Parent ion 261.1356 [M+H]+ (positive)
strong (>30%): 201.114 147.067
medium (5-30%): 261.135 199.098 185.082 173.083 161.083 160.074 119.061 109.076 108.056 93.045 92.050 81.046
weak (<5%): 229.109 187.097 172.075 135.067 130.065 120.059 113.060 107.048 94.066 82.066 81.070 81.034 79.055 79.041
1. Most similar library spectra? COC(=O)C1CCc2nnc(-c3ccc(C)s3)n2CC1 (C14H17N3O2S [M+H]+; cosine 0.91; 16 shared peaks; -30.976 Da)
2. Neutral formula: C13H16N4O2
3. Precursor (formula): C13H17N4O2+
4. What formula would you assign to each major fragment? 201.114 C11H13N4+, 185.082 C10H9N4+, 161.083 C8H9N4+, 147.067 C7H7N4+, 93.045 C5H5N2+
5. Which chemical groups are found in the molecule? ester; methoxy
6. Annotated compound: methyl 3-(1H-pyrrol-2-yl)-5H,6H,7H,8H,9H-[1,2,4]triazolo[4,3-a]azepine-7-carboxylate
7. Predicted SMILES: COC(=O)C1CCc2nnc(-c3ccc[nH]3)n2CC1
8. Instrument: Bruker timsTOF Pro 2
9. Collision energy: 40 eV
10. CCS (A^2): 158.7
